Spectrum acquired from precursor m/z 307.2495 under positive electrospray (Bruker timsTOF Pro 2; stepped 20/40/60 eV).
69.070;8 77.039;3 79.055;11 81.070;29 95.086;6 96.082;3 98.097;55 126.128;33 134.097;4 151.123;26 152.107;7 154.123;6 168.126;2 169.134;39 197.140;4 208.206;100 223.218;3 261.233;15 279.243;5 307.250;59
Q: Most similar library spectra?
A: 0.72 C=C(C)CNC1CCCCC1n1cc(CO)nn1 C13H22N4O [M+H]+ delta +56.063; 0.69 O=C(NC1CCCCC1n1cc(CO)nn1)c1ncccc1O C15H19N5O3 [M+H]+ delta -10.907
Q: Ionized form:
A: [M+H]+
Q: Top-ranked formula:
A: C17H30N4O
Q: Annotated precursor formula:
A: C17H31N4O+
Q: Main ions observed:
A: 208.206 C14H26N+; 126.128 C8H16N+; 98.097 C6H12N+; 81.070 C6H9+; 79.055 C6H7+
Q: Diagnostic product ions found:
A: 69.070 = prenyl cation
Q: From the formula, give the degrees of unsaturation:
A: 5
Q: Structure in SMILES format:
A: CC(C)=CCCC(C)NC1CCCCC1n1cc(CO)nn1
Q: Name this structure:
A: {1-[(1R,2S)-2-[(6-methylhept-5-en-2-yl)amino]cyclohexyl]-1H-1,2,3-triazol-4-yl}methanol
